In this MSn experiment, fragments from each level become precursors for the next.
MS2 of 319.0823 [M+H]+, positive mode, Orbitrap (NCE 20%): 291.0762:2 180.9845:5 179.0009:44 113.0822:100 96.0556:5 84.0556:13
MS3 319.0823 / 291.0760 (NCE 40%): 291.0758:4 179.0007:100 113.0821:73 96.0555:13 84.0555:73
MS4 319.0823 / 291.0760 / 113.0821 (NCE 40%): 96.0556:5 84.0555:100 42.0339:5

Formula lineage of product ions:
C12H12ClN8O+, minus N2 gives C12H12ClN6O+, minus C8H3ClN2O gives C4H9N4+
formula: C12H11ClN8O
smiles: Cn1cnnc1CNC(=O)c1ccc(-n2cnnn2)cc1Cl
